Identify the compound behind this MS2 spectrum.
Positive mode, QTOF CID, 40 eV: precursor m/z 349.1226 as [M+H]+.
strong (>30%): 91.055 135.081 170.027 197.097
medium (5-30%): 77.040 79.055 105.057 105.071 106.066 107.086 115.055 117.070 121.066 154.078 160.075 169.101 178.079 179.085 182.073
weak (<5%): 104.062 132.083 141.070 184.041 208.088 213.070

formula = C17H20N2O4S
name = 2-(3-methylphenoxy)-N-[(3-sulfamoylphenyl)methyl]propanamide
smiles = Cc1cccc(OC(C)C(=O)NCc2cccc(S(N)(=O)=O)c2)c1
